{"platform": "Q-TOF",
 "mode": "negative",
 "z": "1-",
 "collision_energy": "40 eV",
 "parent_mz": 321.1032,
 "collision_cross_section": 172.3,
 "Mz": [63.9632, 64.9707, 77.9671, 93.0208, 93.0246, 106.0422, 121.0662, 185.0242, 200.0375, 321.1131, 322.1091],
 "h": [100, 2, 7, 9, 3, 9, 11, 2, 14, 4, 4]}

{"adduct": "[M-H]-", "neutral_mass": "322.1100", "candidate_formulas": "C14H18N4O3S (+1.6 ppm), C13H22O7S (+5.8 ppm), C12H15FN8S (-6.1 ppm); 62 CHNOPSFCl formulas within 10 ppm", "formula": "C14H18N4O3S", "groups": "methoxy, sulfonamide, benzene ring", "smiles": "C1CC(NS(=O)(=O)Cc2cccc(OC)c2)c2ncnn2C1"}
